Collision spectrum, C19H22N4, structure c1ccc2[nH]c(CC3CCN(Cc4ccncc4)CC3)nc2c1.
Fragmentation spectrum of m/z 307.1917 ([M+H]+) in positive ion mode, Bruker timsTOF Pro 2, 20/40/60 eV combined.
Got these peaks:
m/z & intensité & attribution \\
80.0501 & 12 & C5H6N+ \\
81.0579 & 4 & C5H7N+ \\
92.0502 & 16 & C6H6N+ \\
94.0663 & 3 & C6H8N+ \\
96.0817 & 33 & C6H10N+ \\
108.0691 & 5 & C6H8N2+ \\
131.0610 & 7 & C8H7N2+ \\
132.0683 & 19 & C8H8N2+ \\
145.0769 & 16 & C9H9N2+ \\
156.0674 & 2 & C10H8N2+ \\
157.0763 & 2 & C10H9N2+ \\
159.0928 & 2 & C10H11N2+ \\
169.0764 & 5 & C11H9N2+ \\
171.0921 & 10 & C11H11N2+ \\
173.1079 & 31 & C11H13N2+ \\
175.1232 & 5 & C11H15N2+ \\
185.1086 & 3 & C12H13N2+ \\
199.1231 & 40 & C13H15N2+ \\
228.1517 & 3 & C14H18N3+ \\
307.1923 & 100 & C19H23N4+ \\
CCS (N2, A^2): 174.4
